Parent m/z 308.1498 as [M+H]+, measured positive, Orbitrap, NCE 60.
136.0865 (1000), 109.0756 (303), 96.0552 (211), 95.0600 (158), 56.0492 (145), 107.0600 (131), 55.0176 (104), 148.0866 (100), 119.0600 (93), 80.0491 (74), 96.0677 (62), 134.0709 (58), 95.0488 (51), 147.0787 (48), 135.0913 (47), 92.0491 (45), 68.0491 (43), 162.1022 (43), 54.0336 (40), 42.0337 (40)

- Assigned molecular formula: C17H17N5O
- What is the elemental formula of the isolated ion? C17H18N5O+
- Formula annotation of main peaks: 136.0865 C7H10N3+; 109.0756 C6H9N2+; 96.0552 C4H6N3+; 95.0600 C5H7N2+; 56.0492 C3H6N+
- SMILES: c1(-c2noc(C3CN(c4nc(C)cnc4C)C3)n2)ccccc1
